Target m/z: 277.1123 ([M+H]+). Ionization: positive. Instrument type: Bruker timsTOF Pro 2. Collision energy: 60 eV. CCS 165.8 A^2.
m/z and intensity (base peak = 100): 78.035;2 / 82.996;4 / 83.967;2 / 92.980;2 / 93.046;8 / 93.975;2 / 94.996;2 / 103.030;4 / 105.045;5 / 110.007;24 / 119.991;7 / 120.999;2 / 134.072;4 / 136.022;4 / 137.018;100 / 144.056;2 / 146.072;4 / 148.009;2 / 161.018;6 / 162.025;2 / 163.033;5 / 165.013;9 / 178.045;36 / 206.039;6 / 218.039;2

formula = C13H16N4OS
smiles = Cc1nc(N)c2c(C)c(C(=O)N3CCC3C)sc2n1
